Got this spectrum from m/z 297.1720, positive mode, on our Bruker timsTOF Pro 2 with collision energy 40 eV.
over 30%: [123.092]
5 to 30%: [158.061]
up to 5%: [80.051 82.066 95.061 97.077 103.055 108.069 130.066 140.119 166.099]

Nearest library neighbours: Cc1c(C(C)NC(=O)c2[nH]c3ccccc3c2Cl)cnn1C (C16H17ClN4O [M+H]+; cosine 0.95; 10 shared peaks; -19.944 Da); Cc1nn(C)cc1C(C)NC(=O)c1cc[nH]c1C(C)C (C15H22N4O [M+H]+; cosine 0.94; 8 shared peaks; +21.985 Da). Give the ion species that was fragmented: [M+H]+. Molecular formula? C17H20N4O. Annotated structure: c1cc(C)cc2[nH]c(C(=O)NC(C)c3cnn(C)c3C)cc12.
